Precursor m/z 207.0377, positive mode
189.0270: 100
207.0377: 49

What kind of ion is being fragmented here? [M+H]+. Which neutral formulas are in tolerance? C7H5F3N2O2 (+0.5 ppm), C8H9F2O2P (-1.9 ppm), C9H9ClF2O (-2.8 ppm), C10H7FN2S (-4.7 ppm); 6 CHNOPSFCl formulas within 5 ppm. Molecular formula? C7H5F3N2O2. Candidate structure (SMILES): Nc1nccc(C(F)(F)F)c1C(=O)O. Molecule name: 2-AMINO-4-(TRIFLUOROMETHYL)NICOTINIC ACID. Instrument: Orbitrap ID-X. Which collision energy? NCE 20%.
